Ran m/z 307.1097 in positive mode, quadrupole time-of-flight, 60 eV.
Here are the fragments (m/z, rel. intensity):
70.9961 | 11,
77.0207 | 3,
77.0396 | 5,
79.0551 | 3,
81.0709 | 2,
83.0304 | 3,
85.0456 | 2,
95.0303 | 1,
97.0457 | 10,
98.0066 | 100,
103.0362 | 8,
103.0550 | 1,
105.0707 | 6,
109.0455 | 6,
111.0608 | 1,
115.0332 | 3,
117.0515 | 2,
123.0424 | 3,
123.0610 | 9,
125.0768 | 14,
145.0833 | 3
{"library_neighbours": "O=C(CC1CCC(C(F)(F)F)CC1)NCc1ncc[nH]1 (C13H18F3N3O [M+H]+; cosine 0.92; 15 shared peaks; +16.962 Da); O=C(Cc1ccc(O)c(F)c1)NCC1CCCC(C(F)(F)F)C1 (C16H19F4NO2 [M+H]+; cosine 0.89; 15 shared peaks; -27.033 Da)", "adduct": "[M+H]+", "neutral_mass": "306.1014", "candidate_formulas": "C9H19N6O2PS (-1.2 ppm), C15H15FN2O4 (+2.7 ppm), C13H17F3N2OS (+3.4 ppm); 54 CHNOPSFCl formulas within 10 ppm", "formula": "C13H17F3N2OS", "precursor_ion": "C13H18F3N2OS+", "fragments": "123.0610 C8H8F+, 123.0424 C5H6F3+, 103.0362 C5H5F2+", "smiles": "O=C(CC1CCC(C(F)(F)F)CC1)NCc1cscn1"}
